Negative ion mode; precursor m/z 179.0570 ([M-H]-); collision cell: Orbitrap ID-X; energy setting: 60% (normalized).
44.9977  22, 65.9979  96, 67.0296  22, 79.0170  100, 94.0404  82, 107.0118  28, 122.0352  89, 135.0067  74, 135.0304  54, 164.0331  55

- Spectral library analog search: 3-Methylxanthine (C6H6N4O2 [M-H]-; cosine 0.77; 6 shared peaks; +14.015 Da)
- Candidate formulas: C7H16OS2 (+0.1 ppm), C7H8N4O2 (-2.5 ppm), C6H12O6 (+4.9 ppm)
- Which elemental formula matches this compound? C7H8N4O2
- Chemical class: Imidazopyrimidines / Purines and purine derivatives
- NP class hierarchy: Alkaloids > Pseudoalkaloids > Purine alkaloids
- Report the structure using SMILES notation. Cn1c(=O)c2[nH]cnc2n(C)c1=O
- Name: theophylline
